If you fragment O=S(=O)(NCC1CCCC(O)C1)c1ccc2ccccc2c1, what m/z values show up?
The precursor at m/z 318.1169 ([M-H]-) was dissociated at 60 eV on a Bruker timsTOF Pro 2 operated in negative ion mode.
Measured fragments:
BEGIN PEAKS
63.9628	0.05 <O2S->
64.9710	0.06 <HO2S->
115.0550	0.07
124.0759	0.05
126.0922	0.10 <C7H12NO->
127.0553	1.00 <C10H7->
128.1078	0.03 <C7H14NO->
142.0666	0.74
143.0503	0.37
146.0198	0.16 <C9H6S->
191.0166	0.16 <C10H7O2S->
206.0275	0.05 <C10H8NO2S->
END PEAKS
